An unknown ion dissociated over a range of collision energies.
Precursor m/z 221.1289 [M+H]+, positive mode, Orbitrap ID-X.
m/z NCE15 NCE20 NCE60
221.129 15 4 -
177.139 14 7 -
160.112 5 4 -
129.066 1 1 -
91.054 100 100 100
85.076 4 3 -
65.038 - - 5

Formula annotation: C12H16N2O2
Inferred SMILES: NC1CCN(C(=O)OCc2ccccc2)C1
